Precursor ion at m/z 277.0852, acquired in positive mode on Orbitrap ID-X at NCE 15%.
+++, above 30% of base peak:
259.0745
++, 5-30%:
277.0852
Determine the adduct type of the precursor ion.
[M+H]+
Mass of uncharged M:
276.0780
Which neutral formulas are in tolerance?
C10H16N2O5S (-0.3 ppm), C10H13F5O3 (-2.0 ppm), C13H21ClS2 (+2.2 ppm); 20 CHNOPSFCl formulas within 5 ppm
Write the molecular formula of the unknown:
C10H16N2O5S
Formula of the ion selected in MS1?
C10H17N2O5S+
Which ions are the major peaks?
259.0745 C10H15N2O4S+
Likely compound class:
Organoheterocyclic compounds / Biotin and derivatives
Structural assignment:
O=C(O)CCCCC1C2NC(=O)NC2CS1(=O)=O
Annotated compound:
Biotin sulfone
